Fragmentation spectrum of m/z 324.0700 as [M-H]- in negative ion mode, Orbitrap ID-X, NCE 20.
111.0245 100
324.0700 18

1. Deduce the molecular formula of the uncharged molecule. C15H16FNO4S
2. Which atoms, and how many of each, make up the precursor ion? C15H15FNO4S-
3. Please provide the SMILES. COc1ccccc1NS(=O)(=O)CCOc1ccc(F)cc1
